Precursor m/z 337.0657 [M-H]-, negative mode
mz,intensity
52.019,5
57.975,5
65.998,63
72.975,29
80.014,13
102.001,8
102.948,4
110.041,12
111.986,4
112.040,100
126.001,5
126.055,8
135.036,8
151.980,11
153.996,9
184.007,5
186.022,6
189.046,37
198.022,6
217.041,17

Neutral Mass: 338.0737
Formula: C15H15FN2O4S
Smiles: c1(F)cccc(NC(=O)CN2C(=O)CSC2=CC(=O)OCC)c1
Instrument: Orbitrap ID-X
Collision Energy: NCE 60
